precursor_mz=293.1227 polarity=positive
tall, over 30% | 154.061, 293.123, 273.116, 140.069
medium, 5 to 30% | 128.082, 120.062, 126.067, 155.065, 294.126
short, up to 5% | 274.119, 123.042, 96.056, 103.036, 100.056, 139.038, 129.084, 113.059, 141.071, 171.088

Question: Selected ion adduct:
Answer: [M+H]+
Question: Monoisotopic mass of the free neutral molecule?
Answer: 292.1147
Question: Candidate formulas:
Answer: C11H15F3N4O2 (+2.4 ppm), C11H18F2N4OS (-5.2 ppm), C6H16ClF3N8 (+5.4 ppm); 25 CHNOPSFCl formulas within 10 ppm
Question: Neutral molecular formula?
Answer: C11H15F3N4O2
Question: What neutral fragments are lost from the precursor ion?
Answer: FH (hydrogen fluoride) to 273.116
Question: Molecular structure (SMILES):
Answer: COc1nn(C)cc1NC(=O)NCC1CC1C(F)(F)F
Question: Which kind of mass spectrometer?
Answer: Bruker timsTOF Pro 2
Question: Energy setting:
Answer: 20 eV
Question: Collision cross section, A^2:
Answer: 164.7
